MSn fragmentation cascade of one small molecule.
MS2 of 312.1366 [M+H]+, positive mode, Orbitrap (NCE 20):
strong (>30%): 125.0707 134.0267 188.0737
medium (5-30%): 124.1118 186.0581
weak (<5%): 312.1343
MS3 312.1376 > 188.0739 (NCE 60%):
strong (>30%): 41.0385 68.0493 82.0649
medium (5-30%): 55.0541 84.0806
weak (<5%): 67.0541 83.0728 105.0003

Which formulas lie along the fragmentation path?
C14H22N3O3S+ -(C6H8N2O)-> C8H14NO2S+
Q: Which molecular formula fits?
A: C14H21N3O3S
Q: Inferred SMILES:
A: CCc1cnc(OC2CCN(S(=O)(=O)C3CC3)CC2)nc1
